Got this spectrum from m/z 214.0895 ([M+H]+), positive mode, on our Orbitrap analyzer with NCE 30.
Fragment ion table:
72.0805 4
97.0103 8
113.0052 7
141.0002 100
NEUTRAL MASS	213.0823
CANDIDATE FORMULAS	C10H15NO2S (-0.6 ppm), C8H9F2N5 (-1.8 ppm), C5H16ClN5S (+3.4 ppm); 4 CHNOPSFCl formulas within 5 ppm
FORMULA	C10H15NO2S
FRAGMENTS	141.0002 C6H5O2S+; 113.0052 C5H5OS+; 97.0103 C5H5S+; 72.0805 C4H10N+
RDBE	4
SMILES	c1(CN(CC)CC)ccc(C(=O)O)s1
NAME	5-[(diethylamino)methyl]thiophene-2-carboxylic acid
